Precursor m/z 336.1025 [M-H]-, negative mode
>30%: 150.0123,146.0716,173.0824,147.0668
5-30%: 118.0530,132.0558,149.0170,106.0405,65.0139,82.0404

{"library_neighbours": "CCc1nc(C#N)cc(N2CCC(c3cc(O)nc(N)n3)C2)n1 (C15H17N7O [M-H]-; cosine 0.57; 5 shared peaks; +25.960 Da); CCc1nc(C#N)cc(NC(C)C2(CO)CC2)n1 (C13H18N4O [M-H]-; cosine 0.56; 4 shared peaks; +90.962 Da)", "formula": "C16H15N7S", "precursor_ion": "C16H14N7S-", "groups": "thiophene, pyrazole, pyrimidine", "smiles": "Cc1cc(NC2CN(c3ncnc4ccsc34)C2)n2nccc2n1", "instrument": "Orbitrap ID-X", "collision_energy": "60% (normalized)"}
